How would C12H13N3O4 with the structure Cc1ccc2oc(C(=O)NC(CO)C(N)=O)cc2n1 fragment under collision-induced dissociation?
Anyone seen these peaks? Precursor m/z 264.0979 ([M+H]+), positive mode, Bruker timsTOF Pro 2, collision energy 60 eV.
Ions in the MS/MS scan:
104.0503 100
133.0530 93
105.0581 77
134.0605 46
106.0658 23
77.0400 20
79.0558 12
146.0607 11
118.0659 10
147.0683 10
161.0721 8
162.0560 6
78.0350 5
118.0296 5
173.0718 4
92.0503 4
